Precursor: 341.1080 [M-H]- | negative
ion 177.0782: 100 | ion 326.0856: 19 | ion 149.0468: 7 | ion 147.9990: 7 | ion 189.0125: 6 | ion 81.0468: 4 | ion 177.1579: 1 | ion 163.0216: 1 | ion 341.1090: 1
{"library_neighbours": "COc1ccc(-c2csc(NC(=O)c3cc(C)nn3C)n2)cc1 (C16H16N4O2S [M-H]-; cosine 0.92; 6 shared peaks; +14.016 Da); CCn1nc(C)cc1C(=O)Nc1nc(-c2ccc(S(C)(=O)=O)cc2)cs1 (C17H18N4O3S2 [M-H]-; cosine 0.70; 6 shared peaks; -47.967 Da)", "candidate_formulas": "C17H18N4O2S (+0.7 ppm), C14H16F2N4O4 (+3.8 ppm), C12H18F4N4OS (+4.5 ppm), C13H26O6S2 (-5.3 ppm), C18H19N2O3P (+5.7 ppm); 77 CHNOPSFCl formulas within 10 ppm", "formula": "C17H18N4O2S", "precursor_ion": "C17H17N4O2S-", "smiles": "CCn1nc(C)cc1C(=O)Nc1nc(-c2ccc(OC)cc2)cs1", "name": "1-ethyl-N-[4-(4-methoxyphenyl)-1,3-thiazol-2-yl]-3-methyl-1H-pyrazole-5-carboxamide", "instrument": "Bruker timsTOF Pro 2", "collision_energy": "40 eV", "ccs": "190.1"}
